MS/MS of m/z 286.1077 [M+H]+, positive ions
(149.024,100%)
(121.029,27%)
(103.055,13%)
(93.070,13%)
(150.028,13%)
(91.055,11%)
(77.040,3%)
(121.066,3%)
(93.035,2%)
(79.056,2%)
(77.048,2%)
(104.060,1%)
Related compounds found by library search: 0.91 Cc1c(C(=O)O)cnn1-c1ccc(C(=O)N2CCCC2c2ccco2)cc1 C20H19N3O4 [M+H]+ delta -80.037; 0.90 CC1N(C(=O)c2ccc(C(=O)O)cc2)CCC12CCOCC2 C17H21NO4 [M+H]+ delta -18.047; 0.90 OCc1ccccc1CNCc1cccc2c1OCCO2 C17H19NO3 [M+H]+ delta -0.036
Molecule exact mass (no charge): 285.1001
Formulas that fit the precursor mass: C16H15NO4 (+1.1 ppm), C11H16ClN5O2 (+4.1 ppm), C7H20N5O3PS (-7.1 ppm); 32 CHNOPSFCl formulas within 10 ppm
Top-ranked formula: C16H15NO4
For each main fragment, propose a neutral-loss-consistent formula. 149.024 C8H5O3+, 121.029 C7H5O2+, 103.055 C8H7+
From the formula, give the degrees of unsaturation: 10
Q: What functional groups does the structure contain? carboxylic acid; amide; benzene ring; pyrrolidine; furan
Structure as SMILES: O=C(O)c1ccc(C(=O)N2CCCC2c2ccco2)cc1
Which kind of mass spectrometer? Bruker timsTOF Pro 2
Collision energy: 40 eV
Collision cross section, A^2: 235.0
